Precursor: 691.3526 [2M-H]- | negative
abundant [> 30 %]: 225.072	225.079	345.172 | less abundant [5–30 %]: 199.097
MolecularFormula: C21H22N4O. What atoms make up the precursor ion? C42H43N8O2-. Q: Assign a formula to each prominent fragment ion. 345.172 C21H21N4O-, 225.079 C12H9N4O-, 199.097 C11H11N4-. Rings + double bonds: 13. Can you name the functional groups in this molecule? amide; benzene ring. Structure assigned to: N-[3-(3-cyclopropyl-1H-1,2,4-triazol-5-yl)phenyl]-2-(2,5-dimethylphenyl)acetamide. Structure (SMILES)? C1CC1c1n[nH]c(-c2cccc(NC(=O)Cc3cc(C)ccc3C)c2)n1. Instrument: Bruker timsTOF Pro 2. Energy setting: 60 eV. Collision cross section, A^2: 266.0.
